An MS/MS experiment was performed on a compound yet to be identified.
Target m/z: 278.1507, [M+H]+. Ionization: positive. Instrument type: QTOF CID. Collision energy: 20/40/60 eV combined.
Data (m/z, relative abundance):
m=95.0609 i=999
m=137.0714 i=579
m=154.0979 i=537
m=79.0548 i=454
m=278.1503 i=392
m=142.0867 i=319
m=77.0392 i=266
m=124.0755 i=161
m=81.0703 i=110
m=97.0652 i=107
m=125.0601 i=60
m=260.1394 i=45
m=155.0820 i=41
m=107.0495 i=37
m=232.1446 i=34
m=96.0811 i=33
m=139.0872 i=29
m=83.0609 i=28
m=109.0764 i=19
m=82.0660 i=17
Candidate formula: C14H19N3O3. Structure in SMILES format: Cn1cc(CCC(=O)NC2CC(C(=O)O)C3CC23)cn1.
